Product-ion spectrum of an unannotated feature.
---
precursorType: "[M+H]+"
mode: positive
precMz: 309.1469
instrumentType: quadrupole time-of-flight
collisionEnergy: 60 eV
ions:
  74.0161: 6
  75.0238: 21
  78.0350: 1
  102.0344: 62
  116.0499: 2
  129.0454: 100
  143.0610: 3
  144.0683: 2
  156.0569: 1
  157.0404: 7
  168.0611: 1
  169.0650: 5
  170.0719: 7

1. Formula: C16H16N6O
2. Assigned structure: O=C(c1ccnc2ccncc12)N1CCCC1Cn1ccnn1
